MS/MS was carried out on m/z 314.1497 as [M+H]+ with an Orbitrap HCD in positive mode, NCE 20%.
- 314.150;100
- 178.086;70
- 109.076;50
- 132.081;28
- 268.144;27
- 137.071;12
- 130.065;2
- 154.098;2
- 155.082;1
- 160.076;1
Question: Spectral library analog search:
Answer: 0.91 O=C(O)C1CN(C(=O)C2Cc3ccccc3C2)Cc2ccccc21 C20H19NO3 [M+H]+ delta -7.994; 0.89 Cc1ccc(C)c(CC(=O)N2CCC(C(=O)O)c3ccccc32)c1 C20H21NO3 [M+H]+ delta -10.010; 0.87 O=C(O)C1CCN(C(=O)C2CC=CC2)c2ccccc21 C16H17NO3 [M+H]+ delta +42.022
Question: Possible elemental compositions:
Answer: C17H19N3O3 (-0.7 ppm), C8H21FN7O3P (-1.1 ppm), C14H23ClF3NO (+1.3 ppm), C14H20FN3O4 (-4.3 ppm); 18 CHNOPSFCl formulas within 5 ppm
Question: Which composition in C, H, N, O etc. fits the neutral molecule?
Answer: C17H19N3O3
Question: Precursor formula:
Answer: C17H20N3O3+
Question: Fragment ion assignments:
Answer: 268.144 C16H18N3O+, 178.086 C10H12NO2+, 137.071 C7H9N2O+, 132.081 C9H10N+, 109.076 C6H9N2+
Question: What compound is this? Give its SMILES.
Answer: c1(C)[nH]nc(C)c1CC(=O)N1Cc2ccccc2C(C(=O)O)C1
